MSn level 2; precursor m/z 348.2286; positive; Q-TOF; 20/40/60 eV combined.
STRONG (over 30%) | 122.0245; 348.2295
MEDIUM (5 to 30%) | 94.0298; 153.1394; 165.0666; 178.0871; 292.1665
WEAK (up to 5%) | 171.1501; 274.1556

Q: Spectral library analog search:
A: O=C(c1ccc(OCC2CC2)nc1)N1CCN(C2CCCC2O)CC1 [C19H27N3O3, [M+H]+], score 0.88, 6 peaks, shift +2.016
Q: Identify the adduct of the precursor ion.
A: [M+H]+
Q: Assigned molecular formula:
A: C19H29N3O3
Q: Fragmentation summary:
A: 292.1665 C15H22N3O3+, 122.0245 C6H4NO2+, 94.0298 C5H4NO+
Q: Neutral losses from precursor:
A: C4H8 (butene) to 292.1665
Q: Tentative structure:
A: CC(C)COc1ncccc1C(=O)N1CCN(C2CCCC2O)CC1
